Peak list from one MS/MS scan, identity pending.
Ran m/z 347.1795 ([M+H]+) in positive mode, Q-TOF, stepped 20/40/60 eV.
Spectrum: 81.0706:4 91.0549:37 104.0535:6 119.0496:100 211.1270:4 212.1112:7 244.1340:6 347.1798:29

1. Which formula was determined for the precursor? C19H27N2O2S+
2. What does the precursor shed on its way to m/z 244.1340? C4H9NS
3. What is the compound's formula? C19H26N2O2S
4. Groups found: amide; thioether; benzene ring
5. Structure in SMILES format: Cc1ccc(C(=O)NC2CCC(C(=O)N3CCSCC3)CC2)cc1
